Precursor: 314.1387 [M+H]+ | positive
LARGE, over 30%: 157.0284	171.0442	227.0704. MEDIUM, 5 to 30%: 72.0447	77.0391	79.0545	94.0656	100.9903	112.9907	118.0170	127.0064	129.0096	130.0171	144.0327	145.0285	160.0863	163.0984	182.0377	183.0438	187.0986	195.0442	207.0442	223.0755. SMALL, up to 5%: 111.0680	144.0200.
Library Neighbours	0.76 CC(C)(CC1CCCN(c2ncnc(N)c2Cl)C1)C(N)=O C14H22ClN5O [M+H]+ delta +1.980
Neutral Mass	313.1306
Candidate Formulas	C10H23N3O6S (+2.1 ppm), C13H20ClN5O2 (+2.8 ppm), C8H20FN7O3S (-5.8 ppm), C10H24ClN5O2S (-8.0 ppm); 35 CHNOPSFCl formulas within 10 ppm
Formula	C13H20ClN5O2
Smiles	CN(C)C(=O)CC1(O)CCCN(c2ncnc(N)c2Cl)C1
Instrument	Bruker timsTOF Pro 2
Collision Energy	60 eV
Ccs	171.6
